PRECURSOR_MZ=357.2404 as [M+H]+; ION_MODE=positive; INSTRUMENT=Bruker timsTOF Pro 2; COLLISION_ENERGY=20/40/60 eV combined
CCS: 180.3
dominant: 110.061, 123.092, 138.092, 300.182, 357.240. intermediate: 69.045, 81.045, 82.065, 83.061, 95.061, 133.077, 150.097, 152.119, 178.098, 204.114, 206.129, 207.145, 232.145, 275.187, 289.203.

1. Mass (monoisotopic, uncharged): 356.2325
2. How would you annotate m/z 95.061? C5H7N2+
3. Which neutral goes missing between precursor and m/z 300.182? C3H7N
4. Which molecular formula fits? C19H28N6O
5. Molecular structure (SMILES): CC(CCn1cccn1)NC1CCC(=O)N(C2CC2)C1c1nccn1C
